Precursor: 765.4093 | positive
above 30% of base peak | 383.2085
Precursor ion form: [2M+H]+. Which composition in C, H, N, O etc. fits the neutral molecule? C21H26N4O3. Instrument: Bruker timsTOF Pro 2. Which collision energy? 20 eV. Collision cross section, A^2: 265.8.
